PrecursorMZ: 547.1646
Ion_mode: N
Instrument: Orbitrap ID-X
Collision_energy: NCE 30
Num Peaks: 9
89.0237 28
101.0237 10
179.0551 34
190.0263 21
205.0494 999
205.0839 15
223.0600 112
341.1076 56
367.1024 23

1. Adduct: [M-H]-
2. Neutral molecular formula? C23H32O15
3. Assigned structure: COc1cc(C=CC(=O)OC2C(O)C(CO)OC2(CO)OC2OC(CO)C(O)C(O)C2O)cc(OC)c1O
4. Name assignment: Sibiricose A6
